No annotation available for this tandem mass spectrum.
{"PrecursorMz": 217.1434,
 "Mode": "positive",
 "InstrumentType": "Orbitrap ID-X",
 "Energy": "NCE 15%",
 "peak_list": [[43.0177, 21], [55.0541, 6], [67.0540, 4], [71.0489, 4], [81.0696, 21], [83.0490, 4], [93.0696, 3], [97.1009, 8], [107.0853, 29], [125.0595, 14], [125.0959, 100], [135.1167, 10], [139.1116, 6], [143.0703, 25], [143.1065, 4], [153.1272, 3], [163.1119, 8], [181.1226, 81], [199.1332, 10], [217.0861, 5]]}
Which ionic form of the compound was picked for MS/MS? [M+H]+. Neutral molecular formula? C11H20O4. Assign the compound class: Organoheterocyclic compounds / Oxolanes. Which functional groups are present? carboxylic acid; alcohol. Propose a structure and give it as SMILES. CC(C(=O)O)C1CCC(CC(O)CC)O1. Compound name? Homononactinic acid.
